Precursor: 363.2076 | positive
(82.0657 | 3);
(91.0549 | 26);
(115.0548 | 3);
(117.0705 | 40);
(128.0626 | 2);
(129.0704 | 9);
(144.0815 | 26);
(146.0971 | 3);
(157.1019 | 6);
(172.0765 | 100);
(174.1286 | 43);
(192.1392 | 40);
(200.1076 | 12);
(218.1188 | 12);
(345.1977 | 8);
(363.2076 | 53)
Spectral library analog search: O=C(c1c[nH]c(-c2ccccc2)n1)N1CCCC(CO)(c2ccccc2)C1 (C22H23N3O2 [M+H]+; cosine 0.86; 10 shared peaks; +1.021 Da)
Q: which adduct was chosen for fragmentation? [M+H]+
Which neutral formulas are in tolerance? C23H26N2O2 (+2.5 ppm), C15H30N4O4S (+4.3 ppm), C18H24F2N6 (-7.5 ppm), C20H27F5 (-8.2 ppm), C17H31ClN2O4 (+8.5 ppm); 42 CHNOPSFCl formulas within 10 ppm
Which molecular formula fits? C23H26N2O2
Main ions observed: 174.1286 C12H16N+, 172.0765 C11H10NO+, 117.0705 C9H9+
Structure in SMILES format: Cc1cc(C)c2cc(C(=O)N3CCCC(CO)(c4ccccc4)C3)[nH]c2c1
MS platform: Bruker timsTOF Pro 2
Collision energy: stepped 20/40/60 eV
CCS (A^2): 193.5
